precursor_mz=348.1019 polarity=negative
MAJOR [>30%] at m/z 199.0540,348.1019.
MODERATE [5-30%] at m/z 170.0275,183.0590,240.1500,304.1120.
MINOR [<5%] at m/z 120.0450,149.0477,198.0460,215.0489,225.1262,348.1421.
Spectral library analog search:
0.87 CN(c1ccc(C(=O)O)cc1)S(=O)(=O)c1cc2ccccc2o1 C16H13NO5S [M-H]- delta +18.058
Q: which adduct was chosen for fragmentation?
[M-H]-
What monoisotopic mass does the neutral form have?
349.1096
Candidate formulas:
C14H21FNO6P (+0.4 ppm), C16H19N3O4S (-1.3 ppm), C9H22ClFN5O4P (+2.8 ppm); 44 CHNOPSFCl formulas within 5 ppm
Which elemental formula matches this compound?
C16H19N3O4S
How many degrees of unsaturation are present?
9
Which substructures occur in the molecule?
carboxylic acid, aniline nitrogen, sulfonamide, benzene ring, pyrazole
Q: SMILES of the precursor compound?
CN(c1ccc(C(=O)O)cc1)S(=O)(=O)c1c2c(nn1C)CCCC2
Instrument:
Orbitrap ID-X
Energy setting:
NCE 20
